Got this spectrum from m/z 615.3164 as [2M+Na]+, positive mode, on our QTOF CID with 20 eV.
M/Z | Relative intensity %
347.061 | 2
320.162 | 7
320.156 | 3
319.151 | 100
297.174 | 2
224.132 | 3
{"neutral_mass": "296.1637", "formula": "C17H20N4O", "precursor_ion": "C34H40N8NaO2+", "groups": "amide, benzene ring", "name": "N-({5H,6H,7H-pyrrolo[2,1-c][1,2,4]triazol-3-yl}methyl)-1,2,3,4-tetrahydronaphthalene-1-carboxamide", "smiles": "O=C(NCc1nnc2n1CCC2)C1CCCc2ccccc21"}
